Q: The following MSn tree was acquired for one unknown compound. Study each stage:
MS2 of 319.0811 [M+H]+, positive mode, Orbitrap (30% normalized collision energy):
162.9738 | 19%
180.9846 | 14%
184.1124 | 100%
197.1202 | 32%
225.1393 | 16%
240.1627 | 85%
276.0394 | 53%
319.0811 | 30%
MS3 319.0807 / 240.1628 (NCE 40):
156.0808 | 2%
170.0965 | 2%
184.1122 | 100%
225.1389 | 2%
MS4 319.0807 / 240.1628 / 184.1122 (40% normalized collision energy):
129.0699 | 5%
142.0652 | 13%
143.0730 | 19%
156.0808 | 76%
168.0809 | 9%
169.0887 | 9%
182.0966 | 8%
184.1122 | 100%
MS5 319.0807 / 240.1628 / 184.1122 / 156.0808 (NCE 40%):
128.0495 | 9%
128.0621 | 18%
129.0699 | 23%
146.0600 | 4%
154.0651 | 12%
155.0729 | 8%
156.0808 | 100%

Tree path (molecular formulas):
C16H20BrN2+, minus Br gives C16H20N2+, minus C3H6N gives C13H14N+, minus C2H4 gives C11H10N+
Question: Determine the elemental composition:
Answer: C16H19BrN2
Question: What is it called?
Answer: Antidepressant agent 1
Question: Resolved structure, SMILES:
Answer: CCN1CCn2c3c(c4cc(Br)ccc42)CCCC31
